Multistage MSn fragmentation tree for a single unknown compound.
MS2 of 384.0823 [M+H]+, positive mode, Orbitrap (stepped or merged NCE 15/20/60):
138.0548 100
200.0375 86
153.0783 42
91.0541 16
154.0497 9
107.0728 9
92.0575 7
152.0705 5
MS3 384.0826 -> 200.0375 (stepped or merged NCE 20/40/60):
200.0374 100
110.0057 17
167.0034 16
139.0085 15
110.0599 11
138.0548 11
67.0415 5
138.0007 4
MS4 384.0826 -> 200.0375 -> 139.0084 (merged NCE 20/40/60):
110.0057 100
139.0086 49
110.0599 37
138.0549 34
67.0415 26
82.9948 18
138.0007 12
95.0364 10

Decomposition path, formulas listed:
C16H16F2N3O4S+ -(C8H6F2N2O)-> C8H10NO3S+ -(C2H5O2)-> C6H5NOS+
Formula: C16H15F2N3O4S
Class: Sulfinylbenzimidazoles
Smiles: COc1ccnc(C[S+]([O-])c2nc3ccc(OC(F)F)cc3[nH]2)c1OC
Name: pantoprazole
